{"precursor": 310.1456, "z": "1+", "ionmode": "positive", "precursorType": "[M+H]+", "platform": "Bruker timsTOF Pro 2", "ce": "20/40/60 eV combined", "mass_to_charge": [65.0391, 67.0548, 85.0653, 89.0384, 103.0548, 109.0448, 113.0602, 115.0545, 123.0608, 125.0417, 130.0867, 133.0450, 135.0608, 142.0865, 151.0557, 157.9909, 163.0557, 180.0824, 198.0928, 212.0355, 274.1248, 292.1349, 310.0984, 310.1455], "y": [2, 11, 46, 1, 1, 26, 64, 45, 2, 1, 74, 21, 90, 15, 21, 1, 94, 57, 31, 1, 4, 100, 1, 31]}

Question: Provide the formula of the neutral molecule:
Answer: C16H20FNO4
Question: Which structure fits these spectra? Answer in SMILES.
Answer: O1CCCC(C(=O)NCC(Cc2cccc(F)c2)C(=O)O)C1
